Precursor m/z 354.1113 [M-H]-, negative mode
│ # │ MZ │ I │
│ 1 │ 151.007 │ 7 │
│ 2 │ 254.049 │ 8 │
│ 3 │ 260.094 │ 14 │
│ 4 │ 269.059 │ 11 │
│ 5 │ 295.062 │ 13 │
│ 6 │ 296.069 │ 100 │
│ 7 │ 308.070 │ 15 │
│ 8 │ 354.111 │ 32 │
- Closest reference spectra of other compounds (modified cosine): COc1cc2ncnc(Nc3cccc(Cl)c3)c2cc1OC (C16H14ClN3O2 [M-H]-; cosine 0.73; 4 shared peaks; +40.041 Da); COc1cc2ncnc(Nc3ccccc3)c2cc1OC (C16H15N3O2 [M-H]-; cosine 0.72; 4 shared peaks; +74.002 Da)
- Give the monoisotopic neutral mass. 355.1200
- State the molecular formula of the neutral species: C18H18ClN5O
- Molecule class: Benzene and substituted derivatives / Aniline and substituted anilines
- Which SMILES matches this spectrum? OCCCNc1cc(-c2ccnc(Nc3cccc(Cl)c3)n2)ccn1
- Instrument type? Orbitrap ID-X
- Energy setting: 45% (normalized)
